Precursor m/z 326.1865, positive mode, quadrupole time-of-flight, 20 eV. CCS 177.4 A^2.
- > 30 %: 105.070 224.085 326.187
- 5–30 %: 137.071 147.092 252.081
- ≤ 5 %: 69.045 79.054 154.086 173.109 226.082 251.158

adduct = [M+H-H2O]+
formula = C19H25N3O3
fragments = 147.092 C9H11N2+, 137.071 C7H9N2O+, 105.070 C8H9+
smiles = Cc1ccccc1COCC(=O)NC1CC(Cn2cccn2)CC1O
